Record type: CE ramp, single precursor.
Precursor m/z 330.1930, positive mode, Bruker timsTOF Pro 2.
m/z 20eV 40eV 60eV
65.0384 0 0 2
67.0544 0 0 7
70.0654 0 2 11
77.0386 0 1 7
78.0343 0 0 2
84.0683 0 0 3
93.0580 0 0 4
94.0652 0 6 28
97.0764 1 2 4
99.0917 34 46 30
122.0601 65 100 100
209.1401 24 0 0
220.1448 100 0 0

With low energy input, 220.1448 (C12H18N3O+) is the prominent product ion; with high energy input, 122.0601 (C7H8NO+) is.
adduct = [M+H]+
formula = C17H23N5O2
smiles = Cc1cc(C)c(C(=O)N2CCN(C)C(c3nc(C4CC4)no3)C2)[nH]1
